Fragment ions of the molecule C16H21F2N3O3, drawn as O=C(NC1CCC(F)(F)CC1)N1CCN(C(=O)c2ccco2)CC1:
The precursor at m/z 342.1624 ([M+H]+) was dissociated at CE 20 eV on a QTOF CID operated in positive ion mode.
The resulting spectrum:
95.014 [5] 138.056 [8] 181.098 [100] 207.077 [7]
